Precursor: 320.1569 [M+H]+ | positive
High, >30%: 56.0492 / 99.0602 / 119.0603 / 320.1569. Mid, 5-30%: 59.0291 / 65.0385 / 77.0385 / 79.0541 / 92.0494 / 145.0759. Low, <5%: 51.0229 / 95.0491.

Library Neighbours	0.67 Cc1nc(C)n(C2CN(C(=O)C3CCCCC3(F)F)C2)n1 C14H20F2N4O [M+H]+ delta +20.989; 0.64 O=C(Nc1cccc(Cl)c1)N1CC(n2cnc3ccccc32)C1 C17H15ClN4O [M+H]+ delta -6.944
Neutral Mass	319.1496
Formula	C17H19F2N3O
Fragments	119.0603 C7H7N2+; 99.0602 C6H8F+; 56.0492 C3H6N+
Smiles	O=C(C1CCC(F)(F)CC1)N1CC(n2cnc3ccccc32)C1
Instrument	Orbitrap ID-X, MSn scans merged into one pseudo-MS2
Collision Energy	stepped or merged NCE 20/40/45/60
